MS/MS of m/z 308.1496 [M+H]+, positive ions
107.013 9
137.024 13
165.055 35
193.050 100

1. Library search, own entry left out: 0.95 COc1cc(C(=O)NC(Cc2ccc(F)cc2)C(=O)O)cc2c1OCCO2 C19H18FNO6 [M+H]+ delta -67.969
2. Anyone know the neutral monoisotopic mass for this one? 307.1420
3. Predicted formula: C16H21NO5
4. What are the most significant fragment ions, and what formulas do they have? 193.050 C10H9O4+, 165.055 C9H9O3+, 137.024 C7H5O3+, 107.013 C6H3O2+
5. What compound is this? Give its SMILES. COc1cc(C(=O)N2CC(C)OCC2C)cc2c1OCCO2
6. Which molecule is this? 4-(8-methoxy-2,3-dihydro-1,4-benzodioxine-6-carbonyl)-2,5-dimethylmorpholine
7. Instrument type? Bruker timsTOF Pro 2
8. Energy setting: 40 eV
9. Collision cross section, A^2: 170.5
